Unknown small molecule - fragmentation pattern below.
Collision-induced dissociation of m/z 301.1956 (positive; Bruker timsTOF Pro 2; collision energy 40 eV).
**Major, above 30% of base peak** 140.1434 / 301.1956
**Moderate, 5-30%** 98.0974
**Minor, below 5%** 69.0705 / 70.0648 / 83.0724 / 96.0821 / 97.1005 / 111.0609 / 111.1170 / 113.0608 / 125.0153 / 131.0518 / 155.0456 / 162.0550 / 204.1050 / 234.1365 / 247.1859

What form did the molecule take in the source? [M+H-NH3]+
Based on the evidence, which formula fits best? C15H31N3O2S
Substructure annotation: primary amine; sulfonamide; piperidine
Write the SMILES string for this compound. S(=O)(=O)(N1CCC(CN)CC1)N1CCC(C(C)(C)C)CC1
